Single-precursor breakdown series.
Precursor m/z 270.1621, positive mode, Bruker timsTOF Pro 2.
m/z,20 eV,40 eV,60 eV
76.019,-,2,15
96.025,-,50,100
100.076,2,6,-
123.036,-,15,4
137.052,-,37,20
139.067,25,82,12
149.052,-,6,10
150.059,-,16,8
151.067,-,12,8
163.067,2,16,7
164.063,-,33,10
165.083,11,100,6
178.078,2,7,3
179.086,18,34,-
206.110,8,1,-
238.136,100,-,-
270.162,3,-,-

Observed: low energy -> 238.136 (C12H17FN3O+) base peak; high energy -> 96.025 (C5H3FN+) base peak.
adduct: [M+H]+
fragments: 238.136 C12H17FN3O+; 165.083 C9H10FN2+; 164.063 C8H7FN3+; 163.067 C9H8FN2+; 151.067 C8H8FN2+; 150.059 C8H7FN2+; 139.067 C7H8FN2+; 137.052 C7H6FN2+
formula: C13H20FN3O2
smiles: COC(CN1CCN(c2ccc(F)cn2)CC1)OC
